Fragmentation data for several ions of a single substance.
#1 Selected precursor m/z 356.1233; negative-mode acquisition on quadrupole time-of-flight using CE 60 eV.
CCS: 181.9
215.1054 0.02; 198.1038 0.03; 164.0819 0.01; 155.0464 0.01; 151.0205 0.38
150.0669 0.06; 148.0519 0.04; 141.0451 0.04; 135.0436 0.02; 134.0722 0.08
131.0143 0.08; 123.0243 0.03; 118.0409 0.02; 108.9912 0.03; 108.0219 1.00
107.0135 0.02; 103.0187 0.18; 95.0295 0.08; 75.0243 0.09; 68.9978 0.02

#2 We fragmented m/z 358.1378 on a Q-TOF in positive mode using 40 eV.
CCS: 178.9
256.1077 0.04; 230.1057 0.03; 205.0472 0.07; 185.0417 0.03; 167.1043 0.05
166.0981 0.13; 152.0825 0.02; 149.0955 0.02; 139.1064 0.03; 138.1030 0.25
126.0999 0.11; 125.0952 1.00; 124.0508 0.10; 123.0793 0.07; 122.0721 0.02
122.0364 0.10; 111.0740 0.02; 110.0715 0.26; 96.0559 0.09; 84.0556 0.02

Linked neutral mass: 357.1306 from 356.1233 as [M-H]-, 357.1305 from 358.1378 as [M+H]+
- From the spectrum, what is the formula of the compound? C16H18F3N3O3
- Assign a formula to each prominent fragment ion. from the [M-H]- precursor, 151.0205 C8H4FO2-, 134.0722 C7H8N3-, 131.0143 C8H3O2-, 103.0187 C7H3O-, 75.0243 C6H3-
- Proposed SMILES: CC(C)c1cc(NC(=O)COc2ccccc2OCC(F)(F)F)[nH]n1
